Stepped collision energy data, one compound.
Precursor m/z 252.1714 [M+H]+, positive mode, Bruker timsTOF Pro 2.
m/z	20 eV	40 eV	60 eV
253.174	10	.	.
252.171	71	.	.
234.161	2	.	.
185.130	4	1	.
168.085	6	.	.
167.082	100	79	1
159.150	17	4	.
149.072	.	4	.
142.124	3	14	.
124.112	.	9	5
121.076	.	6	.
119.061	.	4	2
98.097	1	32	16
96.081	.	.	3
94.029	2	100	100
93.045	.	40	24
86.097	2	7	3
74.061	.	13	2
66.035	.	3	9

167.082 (C8H11N2O2+) rules the low-energy spectrum, and 94.029 (C5H4NO+) rules the high-energy one.
{"fragments": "167.082 C8H11N2O2+, 159.150 C8H19N2O+, 142.124 C8H16NO+, 98.097 C6H12N+, 94.029 C5H4NO+, 93.045 C5H5N2+, 74.061 C3H8NO+", "formula": "C13H21N3O2", "smiles": "O=C(NC(CO)CN1CCCCC1)c1ccc[nH]1"}
